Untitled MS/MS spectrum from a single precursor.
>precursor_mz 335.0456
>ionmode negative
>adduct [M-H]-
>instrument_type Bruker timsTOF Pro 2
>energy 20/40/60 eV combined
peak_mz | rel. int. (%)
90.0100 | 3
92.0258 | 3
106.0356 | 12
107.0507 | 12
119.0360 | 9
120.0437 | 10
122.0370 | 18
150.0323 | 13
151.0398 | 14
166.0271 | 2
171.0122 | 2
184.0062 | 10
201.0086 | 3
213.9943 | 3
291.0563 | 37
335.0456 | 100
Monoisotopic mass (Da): 336.0528
Determine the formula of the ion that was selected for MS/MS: C13H11N4O5S-
Formula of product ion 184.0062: C7H6NO3S-
From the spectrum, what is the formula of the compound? C13H12N4O5S
Contained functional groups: carboxylic acid; phenol; aniline nitrogen; nitrile; sulfonamide; benzene ring; pyrazole
Elucidated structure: C(#N)c1cn(C)nc1NS(=O)(=O)c1cc(C)cc(C(=O)O)c1O
Assigned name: 3-[(4-cyano-1-methyl-1H-pyrazol-3-yl)sulfamoyl]-2-hydroxy-5-methylbenzoic acid
